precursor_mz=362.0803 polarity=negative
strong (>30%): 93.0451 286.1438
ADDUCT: [M+Cl]-
FORMULA: C18H17NO5
INSTRUMENT: Orbitrap ID-X
COLLISION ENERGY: NCE 60%
